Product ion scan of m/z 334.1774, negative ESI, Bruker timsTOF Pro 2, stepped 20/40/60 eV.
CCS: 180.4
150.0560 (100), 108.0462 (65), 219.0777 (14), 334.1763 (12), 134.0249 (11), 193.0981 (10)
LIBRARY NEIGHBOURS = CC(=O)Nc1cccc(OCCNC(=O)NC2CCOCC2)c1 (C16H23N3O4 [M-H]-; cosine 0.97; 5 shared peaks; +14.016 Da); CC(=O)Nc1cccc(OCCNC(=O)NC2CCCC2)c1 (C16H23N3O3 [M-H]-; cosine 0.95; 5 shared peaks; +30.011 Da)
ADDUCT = [M-H]-
CANDIDATE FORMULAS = C17H25N3O4 (+0.5 ppm), C12H26ClN7O2 (+3.1 ppm), C18H26FN3S (+4.6 ppm), C15H30FN3S2 (-5.5 ppm); 27 CHNOPSFCl formulas within 10 ppm
FORMULA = C17H25N3O4
SMILES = CC(=O)Nc1cccc(OCCNC(=O)NC2CCC(O)CC2)c1
